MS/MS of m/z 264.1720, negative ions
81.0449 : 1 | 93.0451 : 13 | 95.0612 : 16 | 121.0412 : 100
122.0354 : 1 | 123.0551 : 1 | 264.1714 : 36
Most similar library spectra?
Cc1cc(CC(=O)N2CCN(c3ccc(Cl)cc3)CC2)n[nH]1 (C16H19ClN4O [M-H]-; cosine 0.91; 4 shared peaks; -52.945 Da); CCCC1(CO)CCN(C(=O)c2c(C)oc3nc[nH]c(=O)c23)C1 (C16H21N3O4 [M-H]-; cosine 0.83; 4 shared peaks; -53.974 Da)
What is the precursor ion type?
[M-H]-
exact_mass_neutral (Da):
265.1790
Formulas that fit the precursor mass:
C14H23N3O2 (+0.9 ppm), C7H23N9S (-1.6 ppm), C12H28NO3P (-5.3 ppm), C13H28ClNO2 (-6.0 ppm); 7 CHNOPSFCl formulas within 10 ppm
So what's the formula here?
C14H23N3O2
Canonical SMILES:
Cc1cc(CC(=O)N2CCC(CO)(C(C)C)C2)n[nH]1
Which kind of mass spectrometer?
Bruker timsTOF Pro 2
Which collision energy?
stepped 20/40/60 eV
Collision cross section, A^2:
163.8
